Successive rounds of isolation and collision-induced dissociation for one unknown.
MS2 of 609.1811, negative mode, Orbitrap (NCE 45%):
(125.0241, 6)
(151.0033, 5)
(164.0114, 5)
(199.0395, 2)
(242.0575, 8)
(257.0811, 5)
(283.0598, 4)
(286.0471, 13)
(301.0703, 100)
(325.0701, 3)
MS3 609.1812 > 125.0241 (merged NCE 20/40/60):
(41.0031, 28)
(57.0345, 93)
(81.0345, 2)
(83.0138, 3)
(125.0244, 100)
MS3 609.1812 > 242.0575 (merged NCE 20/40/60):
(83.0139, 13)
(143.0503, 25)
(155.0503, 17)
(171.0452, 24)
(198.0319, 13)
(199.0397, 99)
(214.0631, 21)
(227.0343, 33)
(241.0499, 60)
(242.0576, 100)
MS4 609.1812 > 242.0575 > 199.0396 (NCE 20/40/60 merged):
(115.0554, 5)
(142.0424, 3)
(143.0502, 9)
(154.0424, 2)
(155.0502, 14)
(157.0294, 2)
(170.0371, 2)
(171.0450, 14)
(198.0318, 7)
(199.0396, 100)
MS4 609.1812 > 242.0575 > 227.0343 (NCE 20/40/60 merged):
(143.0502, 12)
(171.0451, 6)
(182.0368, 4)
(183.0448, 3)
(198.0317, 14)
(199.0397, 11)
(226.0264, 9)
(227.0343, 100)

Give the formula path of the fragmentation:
C28H33O15- -(C22H28O12)-> C6H5O3-
C28H33O15- -(C14H23O11)-> C14H10O4- -(C2H3O)-> C12H7O3-
C28H33O15- -(C14H23O11)-> C14H10O4- -(CH3)-> C13H7O4-
ADDUCT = [M-H]-
FORMULA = C28H34O15
CLASS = Flavonoids / Flavonoid glycosides
SMILES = COc1ccc(C2CC(=O)c3c(O)cc(OC4OC(COC5OC(C)C(O)C(O)C5O)C(O)C(O)C4O)cc3O2)cc1O
NAME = hesperidin
